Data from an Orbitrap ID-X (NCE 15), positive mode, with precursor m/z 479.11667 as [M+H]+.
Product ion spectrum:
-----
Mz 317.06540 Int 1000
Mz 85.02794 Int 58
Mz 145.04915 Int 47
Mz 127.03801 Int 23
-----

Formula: C22H22O12
Fragments: 317.06540 C16H13O7+; 145.04915 C6H9O4+; 85.02794 C4H5O2+
Smiles: O(C)c1cc(-c2oc3cc(O)cc(O)c3c(=O)c2OC2OC(CO)C(O)C(O)C2O)ccc1O
Name: isorhamnetin-3-O-glucoside
Reported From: Ginkgo biloba, Brassica rapa, Anthyllis onobrychoides, Warburgia stuhlmannii and 64 more
